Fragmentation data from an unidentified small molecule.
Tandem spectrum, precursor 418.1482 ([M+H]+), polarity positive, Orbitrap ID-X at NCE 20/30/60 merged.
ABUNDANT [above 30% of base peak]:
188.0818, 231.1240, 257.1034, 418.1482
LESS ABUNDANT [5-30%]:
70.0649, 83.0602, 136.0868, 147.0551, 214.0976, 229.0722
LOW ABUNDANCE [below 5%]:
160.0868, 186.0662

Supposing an [M+H]+ ion, M works out to 418.1482 - 1.0073 = 417.1409 Da.
Mass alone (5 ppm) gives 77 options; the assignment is C20H18F3N5O2, error -0.8 ppm, RDBE 13.
Fragment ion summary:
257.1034 C13H13N4O2+, loss of C7H6F3N
231.1240 C12H15N4O+, loss of C8H4F3NO
229.0722 C11H9N4O2+, loss of C9H10F3N
214.0976 C12H12N3O+, loss of C8H7F3N2O
188.0818 C10H10N3O+, loss of C10H9F3N2O
147.0551 C8H7N2O+, loss of C12H12F3N3O
136.0868 C7H10N3+, loss of C13H9F3N2O2
83.0602 C4H7N2+, loss of C16H12F3N3O2
70.0649 C4H8N+, loss of C16H11F3N4O2
Cleaved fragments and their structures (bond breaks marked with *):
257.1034 *C(=O)N1CCN(c2ccc(-c3ccco3)nn2)CC1
231.1240 *N1CCN(c2ccc(-c3ccco3)nn2)CC1
214.0976 *CCN(CC*)c1ccc(-c2ccco2)nn1
147.0551 *c1ccc(-c2ccco2)nn1
It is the C20H18F3N5O2 compound drawn as O=C(Nc1ccc(C(F)(F)F)cc1)N1CCN(c2ccc(-c3ccco3)nn2)CC1.
